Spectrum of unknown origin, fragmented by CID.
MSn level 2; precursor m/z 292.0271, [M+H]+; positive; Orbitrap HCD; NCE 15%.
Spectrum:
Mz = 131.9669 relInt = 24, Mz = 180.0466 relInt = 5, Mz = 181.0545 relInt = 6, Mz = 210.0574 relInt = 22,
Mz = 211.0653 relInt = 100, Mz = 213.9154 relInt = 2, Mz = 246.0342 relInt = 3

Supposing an [M+H]+ ion, M works out to 292.0271 - 1.0073 = 291.0198 Da.
Against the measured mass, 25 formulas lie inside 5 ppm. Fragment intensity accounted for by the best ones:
C8H16Cl2NO4P +1.5 ppm, 84%
C8H10ClN5O3S +1.8 ppm, 99%
C6H12ClF2N5S2 +2.6 ppm, 28%
C7H12Cl2FN3O4 +3.2 ppm, 84%
m/z 131.9669 fits C8H10ClN5O3S (as C4H3ClNS+) and rules out C8H16Cl2NO4P.
Fragment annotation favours C8H10ClN5O3S, with a +1.8 ppm error and RDBE of 6.
Major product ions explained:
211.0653 C8H11N4OS+, loss of ClNO2
210.0574 C8H10N4OS+, loss of ClHNO2
181.0545 C7H9N4S+, loss of CH2ClNO3
180.0466 C7H8N4S+, loss of CH3ClNO3
131.9669 C4H3ClNS+, loss of C4H8N4O3
Possible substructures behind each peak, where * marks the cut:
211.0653 *N=C1N(C)COCN1Cc1cnc(*)s1
210.0574 *N=C1N(C)COCN1Cc1cnc(*)s1
131.9669 *Cc1cnc(Cl)s1
Class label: Azoles / Thiazoles
It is Thiamethoxam, C8H10ClN5O3S; SMILES string c1(CN2COCN(C)C2=N[N+](=O)[O-])cnc(Cl)s1.
